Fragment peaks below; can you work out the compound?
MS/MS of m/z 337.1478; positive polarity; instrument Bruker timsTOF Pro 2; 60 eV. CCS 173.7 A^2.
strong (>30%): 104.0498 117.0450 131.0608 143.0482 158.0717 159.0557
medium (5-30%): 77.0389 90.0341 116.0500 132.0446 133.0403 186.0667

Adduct [M+H]+ -> M = 337.1478 - 1.0073 = 336.1405 Da
We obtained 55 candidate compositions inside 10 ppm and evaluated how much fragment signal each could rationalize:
C18H22ClFN2O +0.2 ppm, 100%
C11H16N10O3 -0.5 ppm, 100%
C16H18F2N4O2 +2.2 ppm, 100%
C19H17FN4O +5.6 ppm, 100%
Same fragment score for C16H18F2N4O2 and C11H16N10O3; reported formula C16H18F2N4O2 (error +2.2 ppm, RDBE 9).
Proposed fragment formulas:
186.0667 C10H8N3O+, loss of C6H11F2NO
159.0557 C9H7N2O+, loss of C7H12F2N2O
158.0717 C9H8N3+, loss of C7H11F2NO2
132.0446 C8H6NO+, loss of C8H13F2N3O
131.0608 C8H7N2+, loss of C8H12F2N2O2
117.0450 C7H5N2+, loss of C9H14F2N2O2
90.0341 C6H4N+, loss of C10H15F2N3O2
Cleavage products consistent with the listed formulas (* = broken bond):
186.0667 *C(=O)c1cccnc1-c1cnn(C)c1
158.0717 *c1cccnc1-c1cnn(C)c1
The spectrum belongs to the C16H18F2N4O2 compound Cn1cc(-c2ncccc2C(=O)N2CCC(COC(F)F)C2)cn1.
